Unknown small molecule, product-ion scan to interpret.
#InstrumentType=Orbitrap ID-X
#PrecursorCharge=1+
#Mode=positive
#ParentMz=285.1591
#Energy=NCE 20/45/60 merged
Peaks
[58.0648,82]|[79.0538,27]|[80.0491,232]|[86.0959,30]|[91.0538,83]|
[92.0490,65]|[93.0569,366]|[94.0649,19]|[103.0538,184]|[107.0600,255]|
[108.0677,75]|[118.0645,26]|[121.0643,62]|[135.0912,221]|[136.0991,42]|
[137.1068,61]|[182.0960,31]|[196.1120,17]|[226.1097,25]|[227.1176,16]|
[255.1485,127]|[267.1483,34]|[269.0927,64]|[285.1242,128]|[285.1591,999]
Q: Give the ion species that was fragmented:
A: [M+H]+
Q: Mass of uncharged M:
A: 284.1525
Q: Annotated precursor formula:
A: C17H21N2O2+
Q: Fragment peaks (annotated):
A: 135.0912 C8H11N2+, 107.0600 C6H7N2+, 103.0538 C8H7+, 93.0569 C6H7N+, 80.0491 C5H6N+
Q: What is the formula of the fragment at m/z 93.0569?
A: C6H7N+
Q: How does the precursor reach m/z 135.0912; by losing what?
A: C9H10O2
Q: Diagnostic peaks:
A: 91.0538 = benzyl/tropylium
Q: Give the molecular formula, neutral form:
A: C17H20N2O2
Q: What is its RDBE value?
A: 9
Q: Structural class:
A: Benzene and substituted derivatives / Phenylacetamides
Q: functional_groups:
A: amide, alcohol, benzene ring, pyridine
Q: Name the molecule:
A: tropicamide
Q: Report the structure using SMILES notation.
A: CCN(Cc1ccncc1)C(=O)C(CO)c1ccccc1
